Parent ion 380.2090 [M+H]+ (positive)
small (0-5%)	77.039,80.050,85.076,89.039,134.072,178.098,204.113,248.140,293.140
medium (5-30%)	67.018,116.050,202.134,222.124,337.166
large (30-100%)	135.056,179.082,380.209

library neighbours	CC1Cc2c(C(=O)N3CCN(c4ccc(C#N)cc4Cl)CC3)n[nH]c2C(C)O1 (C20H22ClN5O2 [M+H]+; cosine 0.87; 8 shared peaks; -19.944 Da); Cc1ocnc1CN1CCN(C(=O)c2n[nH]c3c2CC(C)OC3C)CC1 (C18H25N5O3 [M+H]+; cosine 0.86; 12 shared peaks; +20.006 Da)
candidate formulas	C15H30ClF4N3O (+1.0 ppm), C21H25N5O2 (+2.4 ppm), C15H27F2N5O4 (-3.7 ppm), C20H29NO6 (+5.9 ppm), C18H35ClNO3P (-6.8 ppm); 43 CHNOPSFCl formulas within 10 ppm
formula	C21H25N5O2
groups	amide; tertiary amine; nitrile; benzene ring; piperazine; pyrazole
smiles	CC1Cc2c(C(=O)N3CCN(Cc4ccc(C#N)cc4)CC3)n[nH]c2C(C)O1
instrument	Bruker timsTOF Pro 2
collision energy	20/40/60 eV combined
ccs	206.7
